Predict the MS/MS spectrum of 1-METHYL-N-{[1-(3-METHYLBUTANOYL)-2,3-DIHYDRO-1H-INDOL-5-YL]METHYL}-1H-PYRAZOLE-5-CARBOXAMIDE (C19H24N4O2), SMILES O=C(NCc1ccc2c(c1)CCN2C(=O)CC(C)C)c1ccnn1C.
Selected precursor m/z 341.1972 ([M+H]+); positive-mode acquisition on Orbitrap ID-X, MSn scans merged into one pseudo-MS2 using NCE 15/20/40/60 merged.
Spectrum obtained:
57.0698(12)
77.0385(4)
91.0542(8)
109.0394(5)
117.0572(6)
118.0651(15)
120.0807(47)
130.0651(8)
131.0729(4)
132.0806(100)
204.1384(55)
216.1385(60)
